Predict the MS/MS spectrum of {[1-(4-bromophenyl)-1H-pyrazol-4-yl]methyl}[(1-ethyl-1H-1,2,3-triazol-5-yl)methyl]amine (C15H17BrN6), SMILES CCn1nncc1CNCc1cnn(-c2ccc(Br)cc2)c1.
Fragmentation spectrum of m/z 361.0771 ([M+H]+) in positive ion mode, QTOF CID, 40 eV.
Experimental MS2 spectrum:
Product m/z	Relative
70.040	92
98.071	155
129.058	264
154.949	30
155.061	526
156.068	469
205.961	54
207.976	37
234.987	999
CCS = 185.4
